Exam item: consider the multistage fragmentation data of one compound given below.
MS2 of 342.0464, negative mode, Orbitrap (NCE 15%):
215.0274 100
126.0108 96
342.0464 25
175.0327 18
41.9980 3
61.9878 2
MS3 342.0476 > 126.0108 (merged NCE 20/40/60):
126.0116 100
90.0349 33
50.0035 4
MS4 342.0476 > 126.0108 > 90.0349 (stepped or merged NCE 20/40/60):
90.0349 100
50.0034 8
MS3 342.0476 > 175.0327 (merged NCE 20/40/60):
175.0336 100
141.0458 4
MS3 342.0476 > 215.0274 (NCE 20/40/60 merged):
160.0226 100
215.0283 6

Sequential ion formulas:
C17H13ClN3OS- -(C11H8N2OS)-> C6H5ClN- -(ClH)-> C6H4N-
{"adduct": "[M-H]-", "formula": "C17H14ClN3OS", "smiles": "O=C(NCc1ccnc(-c2cccs2)c1)Nc1ccccc1Cl"}
